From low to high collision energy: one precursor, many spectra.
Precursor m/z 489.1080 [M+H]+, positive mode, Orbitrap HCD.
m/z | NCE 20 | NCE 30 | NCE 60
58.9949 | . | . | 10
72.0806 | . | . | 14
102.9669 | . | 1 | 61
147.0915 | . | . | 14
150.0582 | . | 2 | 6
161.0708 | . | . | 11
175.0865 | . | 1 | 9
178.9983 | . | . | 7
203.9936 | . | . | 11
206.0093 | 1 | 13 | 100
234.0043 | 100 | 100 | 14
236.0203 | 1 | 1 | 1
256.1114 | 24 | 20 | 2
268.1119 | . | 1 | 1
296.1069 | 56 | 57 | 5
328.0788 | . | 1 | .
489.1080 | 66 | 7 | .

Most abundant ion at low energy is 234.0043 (C11H8NOS2+); at high energy it is 206.0093 (C10H8NS2+).
Q: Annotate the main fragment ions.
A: 256.1114 C11H18N3O2S+, 234.0043 C11H8NOS2+, 206.0093 C10H8NS2+, 203.9936 C10H6NS2+, 161.0708 C9H9N2O+, 147.0915 C9H11N2+, 72.0806 C4H10N+
Q: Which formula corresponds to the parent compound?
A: C22H24N4O3S3
Q: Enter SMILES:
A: CS(=O)(=O)N1CCN(c2ccccc2NC(=O)CSc2nc(-c3ccccc3)cs2)CC1
